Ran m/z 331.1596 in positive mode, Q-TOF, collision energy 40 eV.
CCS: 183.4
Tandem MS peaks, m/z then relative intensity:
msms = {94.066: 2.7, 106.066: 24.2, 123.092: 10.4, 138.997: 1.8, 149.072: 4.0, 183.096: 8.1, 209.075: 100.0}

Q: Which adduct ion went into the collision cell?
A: [M+H]+
Q: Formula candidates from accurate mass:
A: C17H28ClO2P (+2.4 ppm), C17H22N4OS (+2.7 ppm), C17H19FN4O2 (+9.4 ppm); 46 CHNOPSFCl formulas within 10 ppm
Q: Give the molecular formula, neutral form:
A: C17H22N4OS
Q: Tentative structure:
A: O=C(NCCc1ccccn1)Nc1nc2c(s1)CCCCCC2
